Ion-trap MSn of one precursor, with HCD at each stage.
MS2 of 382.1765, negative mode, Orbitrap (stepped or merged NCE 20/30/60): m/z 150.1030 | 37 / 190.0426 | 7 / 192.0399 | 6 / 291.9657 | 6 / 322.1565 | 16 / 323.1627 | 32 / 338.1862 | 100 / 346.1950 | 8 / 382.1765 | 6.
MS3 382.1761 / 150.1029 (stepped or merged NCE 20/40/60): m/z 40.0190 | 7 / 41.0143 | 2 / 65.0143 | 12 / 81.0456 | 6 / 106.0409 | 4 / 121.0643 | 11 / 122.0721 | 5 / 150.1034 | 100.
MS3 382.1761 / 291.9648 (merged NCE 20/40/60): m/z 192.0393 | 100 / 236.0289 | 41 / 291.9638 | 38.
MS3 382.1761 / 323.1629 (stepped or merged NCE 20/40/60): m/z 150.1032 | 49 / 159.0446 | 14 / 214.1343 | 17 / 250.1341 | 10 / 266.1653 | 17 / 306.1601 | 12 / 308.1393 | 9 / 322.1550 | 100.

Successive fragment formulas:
C21H24N3O4-, minus C13H12O4 gives C8H12N3-
{"adduct": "[M-H]-", "formula": "C21H25N3O4", "smiles": "CCCc1nc(C)cc(N2CC3c4cccc(OC)c4OCC3(C(=O)O)C2)n1"}
